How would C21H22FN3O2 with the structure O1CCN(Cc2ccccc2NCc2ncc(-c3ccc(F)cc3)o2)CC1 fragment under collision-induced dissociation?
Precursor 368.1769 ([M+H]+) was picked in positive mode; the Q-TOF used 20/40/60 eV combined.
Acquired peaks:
# up to 5%
117.0581, 123.0246, 130.0654 [C9H8N+], 368.1768 [C21H23FN3O2+]
# 5 to 30%
91.0549, 109.0453 [C7H6F+], 121.0454, 129.0576 [C9H7N+], 136.0562 [C8H7FN+], 157.0768
# over 30%
118.0658, 164.0513 [C9H7FNO+], 281.1093 [C17H14FN2O+]
